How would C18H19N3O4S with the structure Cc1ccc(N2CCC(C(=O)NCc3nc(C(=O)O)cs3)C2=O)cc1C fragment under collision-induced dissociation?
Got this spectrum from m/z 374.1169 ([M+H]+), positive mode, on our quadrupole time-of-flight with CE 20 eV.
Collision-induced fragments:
high: 216.1025 [C13H14NO2+], 374.1174 [C18H20N3O4S+]
mid: 356.1069 [C18H18N3O3S+], 159.0228
low: 141.0124 [C5H5N2OS+], 338.0956 [C18H16N3O2S+], 188.1082 [C12H14NO+], 294.1068, 141.9962 [C5H4NO2S+]
Collision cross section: 186.2
